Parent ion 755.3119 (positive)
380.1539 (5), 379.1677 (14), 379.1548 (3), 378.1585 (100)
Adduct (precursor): [2M+H]+
Neutral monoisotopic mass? 377.1522
What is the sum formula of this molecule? C17H23N5O3S
Instrument: Bruker timsTOF Pro 2
CE: 20 eV
